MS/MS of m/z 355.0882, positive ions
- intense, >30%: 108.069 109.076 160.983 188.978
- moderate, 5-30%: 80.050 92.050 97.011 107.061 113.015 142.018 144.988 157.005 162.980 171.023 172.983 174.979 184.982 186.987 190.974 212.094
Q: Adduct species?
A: [M+H]+
Q: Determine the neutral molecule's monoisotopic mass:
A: 354.0805
Q: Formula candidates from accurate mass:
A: C11H22ClF2O6P (-0.4 ppm), C14H13ClF2N6O (+0.5 ppm), C16H19ClN2O3S (+1.2 ppm), C12H17F3N4OS2 (+3.8 ppm); 129 CHNOPSFCl formulas within 10 ppm
Q: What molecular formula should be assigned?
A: C16H19ClN2O3S
Q: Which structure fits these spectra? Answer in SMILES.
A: CCCOc1cc(C)c(Cl)cc1S(=O)(=O)Nc1ncccc1C
Q: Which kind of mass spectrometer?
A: Bruker timsTOF Pro 2
Q: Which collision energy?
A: 40 eV
Q: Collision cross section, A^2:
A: 179.8
